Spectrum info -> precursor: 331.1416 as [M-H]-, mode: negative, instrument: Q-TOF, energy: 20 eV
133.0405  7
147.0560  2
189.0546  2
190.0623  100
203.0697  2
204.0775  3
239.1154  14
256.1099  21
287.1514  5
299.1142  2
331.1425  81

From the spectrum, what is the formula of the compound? C16H20N4O4
Write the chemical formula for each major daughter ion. 287.1514 C15H19N4O2-; 256.1099 C14H14N3O2-; 239.1154 C10H15N4O3-; 204.0775 C10H10N3O2-; 190.0623 C9H8N3O2-; 133.0405 C7H5N2O-
Any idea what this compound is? methyl 4-({[3-(3-hydroxyphenyl)-1,2,4-oxadiazol-5-yl]methyl}amino)piperidine-1-carboxylate
Inferred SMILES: COC(=O)N1CCC(NCc2nc(-c3cccc(O)c3)no2)CC1
